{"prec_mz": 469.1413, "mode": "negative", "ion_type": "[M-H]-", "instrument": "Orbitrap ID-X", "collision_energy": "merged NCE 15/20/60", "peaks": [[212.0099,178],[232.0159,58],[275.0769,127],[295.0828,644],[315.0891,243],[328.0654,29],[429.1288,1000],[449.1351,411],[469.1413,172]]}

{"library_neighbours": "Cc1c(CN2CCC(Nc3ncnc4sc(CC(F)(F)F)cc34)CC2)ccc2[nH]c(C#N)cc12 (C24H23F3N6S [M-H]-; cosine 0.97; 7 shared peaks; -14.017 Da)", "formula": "C23H21F3N6S", "fragments": "449.1351 C23H19F2N6S-; 429.1288 C23H18FN6S-; 315.0891 C13H14F3N4S-; 295.0828 C13H13F2N4S-; 212.0099 C8H4F2N3S-", "class": "Organoheterocyclic compounds > Thienopyrimidines", "groups": "tertiary amine, nitrile, benzene ring, indole, piperidine, thiophene, pyrimidine", "smiles": "N#Cc1cc2cc(CN3CCC(Nc4ncnc5sc(CC(F)(F)F)cc45)CC3)ccc2[nH]1"}
